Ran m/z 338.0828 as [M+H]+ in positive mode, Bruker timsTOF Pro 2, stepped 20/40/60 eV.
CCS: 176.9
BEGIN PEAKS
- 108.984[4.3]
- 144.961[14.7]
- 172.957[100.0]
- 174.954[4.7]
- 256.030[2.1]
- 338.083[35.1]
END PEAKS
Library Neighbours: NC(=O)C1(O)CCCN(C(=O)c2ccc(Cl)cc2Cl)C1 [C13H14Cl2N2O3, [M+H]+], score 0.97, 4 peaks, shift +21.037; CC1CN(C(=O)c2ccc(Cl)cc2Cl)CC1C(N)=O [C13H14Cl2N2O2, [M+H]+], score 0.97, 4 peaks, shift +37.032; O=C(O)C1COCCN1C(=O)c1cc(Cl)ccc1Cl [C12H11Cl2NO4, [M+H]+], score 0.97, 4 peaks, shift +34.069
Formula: C16H17Cl2N3O
Fragments: 172.957 C7H3Cl2O+, 144.961 C6H3Cl2+, 108.984 C6H2Cl+
Groups: amide, benzene ring, piperidine, pyrazole, aryl chloride
Smiles: Cn1cc(C2CCN(C(=O)c3c(Cl)cccc3Cl)CC2)cn1
